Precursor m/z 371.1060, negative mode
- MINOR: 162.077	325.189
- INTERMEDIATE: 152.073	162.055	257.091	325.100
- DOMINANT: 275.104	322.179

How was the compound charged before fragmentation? [M+HCOO]-. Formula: C15H16F2N2O4. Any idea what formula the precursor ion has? C16H17F2N2O6-. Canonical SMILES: O(c1cc(OC)ccc1CNC(=O)NCc1ccco1)C(F)F. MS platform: Bruker timsTOF Pro 2. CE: 20 eV. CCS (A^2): 182.8.
